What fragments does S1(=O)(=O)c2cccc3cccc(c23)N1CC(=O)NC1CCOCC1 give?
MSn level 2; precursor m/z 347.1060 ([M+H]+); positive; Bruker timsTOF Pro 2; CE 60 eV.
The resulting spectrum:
Ion m/z;Intensity
77.0392;2
126.0470;2
127.0551;100
154.0660;29
172.0221;4
173.0295;13
218.0273;5
Collision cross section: 176.3
